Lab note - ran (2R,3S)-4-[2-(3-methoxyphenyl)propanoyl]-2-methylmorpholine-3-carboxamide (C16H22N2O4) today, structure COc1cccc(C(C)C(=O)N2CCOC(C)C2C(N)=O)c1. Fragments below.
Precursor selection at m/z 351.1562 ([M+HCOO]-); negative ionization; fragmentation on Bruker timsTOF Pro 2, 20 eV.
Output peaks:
strong (>30%): 169.0625 [C7H9N2O3-] 305.1509 [C16H21N2O4-]
medium (5-30%): 135.0817 [C9H11O-]
weak (<5%): 143.0815 [C6H11N2O2-]
Collision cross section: 177.3
